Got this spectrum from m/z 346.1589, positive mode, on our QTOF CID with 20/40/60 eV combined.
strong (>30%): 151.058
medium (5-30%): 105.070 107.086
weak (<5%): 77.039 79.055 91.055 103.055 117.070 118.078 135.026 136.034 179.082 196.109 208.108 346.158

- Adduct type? [M+H]+
- Neutral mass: 345.1511
- what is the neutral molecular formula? C18H23N3O2S
- What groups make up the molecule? amide; thioether; benzene ring; pyrimidine
- Connectivity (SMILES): c1(C)ccc(CNC(=O)c2c(C)nc(C(C)C)[nH]c2=O)c(SC)c1
